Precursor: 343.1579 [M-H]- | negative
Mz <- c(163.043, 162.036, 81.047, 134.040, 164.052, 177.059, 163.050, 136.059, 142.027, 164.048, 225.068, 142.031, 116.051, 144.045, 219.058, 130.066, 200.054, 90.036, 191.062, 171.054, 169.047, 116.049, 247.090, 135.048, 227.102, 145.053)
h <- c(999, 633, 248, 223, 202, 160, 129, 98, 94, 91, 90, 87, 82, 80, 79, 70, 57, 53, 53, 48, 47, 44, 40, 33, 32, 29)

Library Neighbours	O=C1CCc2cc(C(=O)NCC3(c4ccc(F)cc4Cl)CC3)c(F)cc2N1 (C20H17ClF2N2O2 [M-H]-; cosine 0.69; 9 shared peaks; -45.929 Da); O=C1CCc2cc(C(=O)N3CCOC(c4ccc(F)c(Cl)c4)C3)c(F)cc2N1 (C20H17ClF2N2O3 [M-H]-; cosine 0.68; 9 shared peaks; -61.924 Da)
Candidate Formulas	C18H21FN4O2 (+0.9 ppm), C17H28O5S (-1.7 ppm), C18H30ClO2P (-5.9 ppm), C19H30Cl2O (-6.4 ppm), C14H17FN10 (+8.7 ppm); 52 CHNOPSFCl formulas within 10 ppm
Formula	C18H21FN4O2
Fragments	247.090 C13H12FN2O2-, 225.068 C13H9N2O2-, 136.059 C8H7FN-, 130.066 C9H8N-
Rdbe	10
Smiles	Cc1nccn1CC(C)CNC(=O)c1cc2c(cc1F)NC(=O)CC2
Instrument	Bruker timsTOF Pro 2
Collision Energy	60 eV
Ccs	192.3
